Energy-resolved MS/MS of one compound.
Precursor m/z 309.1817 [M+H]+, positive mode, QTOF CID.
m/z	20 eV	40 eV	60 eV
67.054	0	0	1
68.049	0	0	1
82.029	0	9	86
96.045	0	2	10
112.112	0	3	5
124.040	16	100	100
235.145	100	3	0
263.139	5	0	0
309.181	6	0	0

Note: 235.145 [C13H19N2O2+] is the top peak at low CE, replaced by 124.040 [C6H6NO2+] once the energy is high.
Question: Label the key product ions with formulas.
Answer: 235.145 C13H19N2O2+; 124.040 C6H6NO2+; 82.029 C4H4NO+
Question: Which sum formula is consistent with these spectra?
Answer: C16H24N2O4
Question: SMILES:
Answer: CCCC1(C(=O)OCC)CCCN1C(=O)c1nc(C)oc1C
